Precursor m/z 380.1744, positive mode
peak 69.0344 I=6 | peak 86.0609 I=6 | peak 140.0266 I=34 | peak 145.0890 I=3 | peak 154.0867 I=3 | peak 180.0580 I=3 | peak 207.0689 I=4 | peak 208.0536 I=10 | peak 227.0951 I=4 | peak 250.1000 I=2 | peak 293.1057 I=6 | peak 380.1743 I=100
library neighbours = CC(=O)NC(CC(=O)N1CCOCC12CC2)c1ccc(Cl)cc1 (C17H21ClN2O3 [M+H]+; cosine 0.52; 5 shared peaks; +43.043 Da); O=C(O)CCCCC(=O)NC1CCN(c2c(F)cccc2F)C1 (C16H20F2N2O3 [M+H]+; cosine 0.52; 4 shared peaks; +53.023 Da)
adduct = [M+H]+
formula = C19H26ClN3O3
precursor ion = C19H27ClN3O3+
fragments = 293.1057 C15H18ClN2O2+; 227.0951 C11H16ClN2O+; 208.0536 C11H11ClNO+; 207.0689 C11H12ClN2+; 180.0580 C10H11ClN+; 140.0266 C7H7ClN+; 86.0609 C4H8NO+; 69.0344 C4H5O+
neutral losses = C4H9NO (morpholine) to 293.1057
smiles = C(CCNC(=O)C1CC1)C(=O)Nc1ccc(Cl)c(CN2CCOCC2)c1
instrument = Bruker timsTOF Pro 2
collision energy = 20/40/60 eV combined
ccs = 182.8
